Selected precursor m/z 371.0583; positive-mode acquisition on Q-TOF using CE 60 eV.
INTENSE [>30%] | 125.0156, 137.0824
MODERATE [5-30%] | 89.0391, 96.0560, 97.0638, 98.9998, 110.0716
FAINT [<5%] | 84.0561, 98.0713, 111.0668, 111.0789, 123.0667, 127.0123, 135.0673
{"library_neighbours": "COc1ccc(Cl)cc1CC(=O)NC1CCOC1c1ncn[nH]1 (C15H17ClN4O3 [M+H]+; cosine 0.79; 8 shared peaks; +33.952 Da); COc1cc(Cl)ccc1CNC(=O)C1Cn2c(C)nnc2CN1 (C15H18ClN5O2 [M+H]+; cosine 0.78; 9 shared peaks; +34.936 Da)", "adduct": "[M+H]+", "neutral_mass": "370.0503", "formula": "C14H15ClN4O4S", "fragments": "137.0824 C6H9N4+; 125.0156 C7H6Cl+; 110.0716 C5H8N3+; 96.0560 C4H6N3+; 89.0391 C7H5+", "groups": "carboxylic acid, sulfonamide, benzene ring, aryl chloride", "name": "7-[(4-chlorophenyl)methanesulfonyl]-3-methyl-5H,6H,7H,8H-[1,2,4]triazolo[4,3-a]pyrazine-6-carboxylic acid", "smiles": "N1(S(=O)(=O)Cc2ccc(Cl)cc2)Cc2nnc(C)n2CC1C(=O)O"}
